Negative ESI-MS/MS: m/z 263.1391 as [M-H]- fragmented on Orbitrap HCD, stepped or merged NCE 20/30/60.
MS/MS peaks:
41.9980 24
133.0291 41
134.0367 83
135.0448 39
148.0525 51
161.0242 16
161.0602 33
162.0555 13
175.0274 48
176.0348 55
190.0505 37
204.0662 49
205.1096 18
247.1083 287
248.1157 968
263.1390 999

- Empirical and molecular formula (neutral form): C14H20N2O3
- Compound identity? Feruloylputrescine
- SMILES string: COc1cc(C=CC(=O)NCCCCN)ccc1O
- Which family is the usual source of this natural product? Solanaceae
